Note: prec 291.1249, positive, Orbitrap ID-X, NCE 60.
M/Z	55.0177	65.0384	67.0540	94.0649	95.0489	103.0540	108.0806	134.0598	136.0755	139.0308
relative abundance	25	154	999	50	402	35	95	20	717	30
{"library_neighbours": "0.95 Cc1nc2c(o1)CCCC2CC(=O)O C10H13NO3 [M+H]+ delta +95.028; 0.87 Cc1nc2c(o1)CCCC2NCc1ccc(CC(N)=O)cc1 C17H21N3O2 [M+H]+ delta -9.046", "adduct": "[M+H]+", "formula": "C16H19ClN2O", "fragments": "136.0755 C8H10NO+, 108.0806 C7H10N+, 95.0489 C6H7O+, 67.0540 C5H7+, 65.0384 C5H5+", "smiles": "c1cccc(C(C)NC2CCCc3oc(C)nc32)c1Cl"}
